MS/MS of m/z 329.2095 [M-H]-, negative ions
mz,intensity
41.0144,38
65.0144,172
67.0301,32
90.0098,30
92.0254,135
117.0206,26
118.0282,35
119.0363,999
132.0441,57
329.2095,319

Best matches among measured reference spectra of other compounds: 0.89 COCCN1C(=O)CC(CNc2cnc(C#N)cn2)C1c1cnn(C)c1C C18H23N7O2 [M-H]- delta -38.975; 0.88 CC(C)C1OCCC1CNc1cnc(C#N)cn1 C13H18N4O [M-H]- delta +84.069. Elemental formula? C17H26N6O. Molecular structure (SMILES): CC1CC(C)CN(C(C)(C)CNC(=O)c2ncnc3nc[nH]c23)C1. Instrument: Orbitrap ID-X, MSn scans merged into one pseudo-MS2. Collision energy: NCE 20/40/45/60 merged.
